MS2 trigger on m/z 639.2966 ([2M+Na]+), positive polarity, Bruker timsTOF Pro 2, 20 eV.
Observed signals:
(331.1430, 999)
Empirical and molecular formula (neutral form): C16H21FN2O3. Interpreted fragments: 331.1430 C16H21FN2NaO3+.
